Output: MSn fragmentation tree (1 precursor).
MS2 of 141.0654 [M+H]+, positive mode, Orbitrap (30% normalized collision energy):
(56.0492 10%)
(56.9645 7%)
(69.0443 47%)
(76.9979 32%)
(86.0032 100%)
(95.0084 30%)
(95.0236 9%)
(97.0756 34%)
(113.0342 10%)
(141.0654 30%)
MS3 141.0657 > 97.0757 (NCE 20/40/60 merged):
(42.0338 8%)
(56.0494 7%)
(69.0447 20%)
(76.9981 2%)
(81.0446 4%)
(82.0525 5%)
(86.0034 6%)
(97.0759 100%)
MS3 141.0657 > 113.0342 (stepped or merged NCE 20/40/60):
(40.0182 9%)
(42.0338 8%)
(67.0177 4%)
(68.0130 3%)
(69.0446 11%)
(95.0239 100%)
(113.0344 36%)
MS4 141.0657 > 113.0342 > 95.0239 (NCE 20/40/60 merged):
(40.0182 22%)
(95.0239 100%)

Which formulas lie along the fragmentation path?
C6H9N2O2+ -(CO2)-> C5H9N2+
C6H9N2O2+ -(C2H4)-> C4H5N2O2+ -(H2O)-> C4H3N2O+
Question: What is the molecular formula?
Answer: C6H8N2O2
Question: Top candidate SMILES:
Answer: c1(CC)[nH]ncc1C(=O)O
